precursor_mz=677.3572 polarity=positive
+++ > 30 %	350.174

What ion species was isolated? [2M+Na]+
Formula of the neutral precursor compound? C20H25NO3
Which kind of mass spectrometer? Bruker timsTOF Pro 2
Energy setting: 20/40/60 eV combined
CCS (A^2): 267.5
